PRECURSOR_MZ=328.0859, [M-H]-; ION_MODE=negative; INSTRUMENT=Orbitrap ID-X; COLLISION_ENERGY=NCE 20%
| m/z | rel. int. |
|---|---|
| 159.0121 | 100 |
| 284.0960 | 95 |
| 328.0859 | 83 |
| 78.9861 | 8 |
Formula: C14H19NO6S. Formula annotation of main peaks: 284.0960 C13H18NO4S-, 159.0121 C6H7O3S-, 78.9861 CH3O2S-. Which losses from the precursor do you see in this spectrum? CO2 (carbon dioxide) to 284.0960. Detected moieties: carboxylic acid; amide; sulfone; piperidine; furan. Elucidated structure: Cc1oc(C(=O)N2CCCCC2CC(=O)O)cc1S(C)(=O)=O.
